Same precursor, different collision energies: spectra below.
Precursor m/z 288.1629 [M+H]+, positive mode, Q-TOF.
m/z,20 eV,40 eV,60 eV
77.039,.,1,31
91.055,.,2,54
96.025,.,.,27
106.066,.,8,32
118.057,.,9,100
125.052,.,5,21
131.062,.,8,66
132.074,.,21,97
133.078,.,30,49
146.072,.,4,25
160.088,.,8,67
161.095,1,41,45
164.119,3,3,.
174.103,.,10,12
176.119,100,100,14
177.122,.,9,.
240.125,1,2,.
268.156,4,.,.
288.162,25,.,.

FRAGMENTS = 176.119 C10H14N3+; 174.103 C10H12N3+; 161.095 C9H11N3+; 160.088 C9H10N3+; 146.072 C8H8N3+; 133.078 C8H9N2+; 131.062 C8H7N2+; 125.052 C6H6FN2+
FORMULA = C15H18FN5
SMILES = CN(C)c1ccc(C2CCCN2c2ncccc2F)nn1
